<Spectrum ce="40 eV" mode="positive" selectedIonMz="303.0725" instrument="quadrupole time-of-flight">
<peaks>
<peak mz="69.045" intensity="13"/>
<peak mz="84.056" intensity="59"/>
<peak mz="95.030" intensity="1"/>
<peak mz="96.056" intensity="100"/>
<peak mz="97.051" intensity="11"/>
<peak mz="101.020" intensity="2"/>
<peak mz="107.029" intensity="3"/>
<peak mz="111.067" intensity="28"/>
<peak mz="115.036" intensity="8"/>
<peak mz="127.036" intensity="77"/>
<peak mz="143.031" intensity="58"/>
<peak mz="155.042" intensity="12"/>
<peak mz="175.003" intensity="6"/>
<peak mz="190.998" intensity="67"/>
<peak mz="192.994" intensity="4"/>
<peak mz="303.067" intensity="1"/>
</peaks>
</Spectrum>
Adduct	[M+H]+
Candidate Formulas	C11H12F2N4O2S (+1.1 ppm), C8H11ClN8O3 (+3.2 ppm), C11H17F3O2S2 (+10.0 ppm); 58 CHNOPSFCl formulas within 10 ppm
Formula	C11H12F2N4O2S
Smiles	O=S(=O)(NCc1nncn1C)c1cc(C)c(F)cc1F
Name	2,4-difluoro-5-methyl-N-[(4-methyl-4H-1,2,4-triazol-3-yl)methyl]benzene-1-sulfonamide
